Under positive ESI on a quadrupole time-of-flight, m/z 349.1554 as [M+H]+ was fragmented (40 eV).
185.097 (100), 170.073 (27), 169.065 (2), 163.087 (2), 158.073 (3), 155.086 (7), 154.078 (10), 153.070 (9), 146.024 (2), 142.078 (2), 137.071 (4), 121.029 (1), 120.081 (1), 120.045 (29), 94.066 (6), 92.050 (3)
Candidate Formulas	C21H20N2O3 (+2.1 ppm), C13H21F5N2O3 (+2.6 ppm), C9H20F4N8S (+3.9 ppm), C16H20F4N2O2 (+5.8 ppm); 69 CHNOPSFCl formulas within 10 ppm
Formula	C21H20N2O3
Precursor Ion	C21H21N2O3+
Fragments	185.097 C13H13O+; 170.073 C12H10O+; 120.045 C7H6NO+
Smiles	c1(C(C)C(=O)Nc2ccc(C(N)=O)cc2)ccc2cc(OC)ccc2c1
